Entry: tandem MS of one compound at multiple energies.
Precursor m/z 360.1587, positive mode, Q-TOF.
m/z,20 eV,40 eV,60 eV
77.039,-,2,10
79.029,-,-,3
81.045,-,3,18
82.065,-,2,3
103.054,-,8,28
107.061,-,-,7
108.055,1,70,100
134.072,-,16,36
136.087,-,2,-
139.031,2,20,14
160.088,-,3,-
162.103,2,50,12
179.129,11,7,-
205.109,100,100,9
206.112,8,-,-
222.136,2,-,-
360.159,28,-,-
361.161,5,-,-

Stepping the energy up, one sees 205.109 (C10H13N4O+) lose its lead to 108.055 (C5H6N3+).
Question: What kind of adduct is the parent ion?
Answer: [M+H]+
Question: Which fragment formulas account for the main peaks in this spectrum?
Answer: 205.109 C10H13N4O+, 179.129 C9H15N4+, 162.103 C9H12N3+, 139.031 C8H8Cl+, 134.072 C7H8N3+, 108.055 C5H6N3+, 103.054 C8H7+, 81.045 C4H5N2+
Question: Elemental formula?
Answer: C18H22ClN5O
Question: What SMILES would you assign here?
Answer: CC(NC(=O)NC1CCN(c2cccnn2)CC1)c1cccc(Cl)c1
